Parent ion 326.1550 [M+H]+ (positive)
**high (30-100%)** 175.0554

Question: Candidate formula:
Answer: C20H20FNO2
Question: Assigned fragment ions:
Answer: 175.0554 C11H8FO+
Question: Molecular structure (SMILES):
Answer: CC(NCc1ccc(-c2ccc(F)cc2)o1)C(O)c1ccccc1
Question: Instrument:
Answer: Orbitrap ID-X
Question: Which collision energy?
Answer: NCE 20
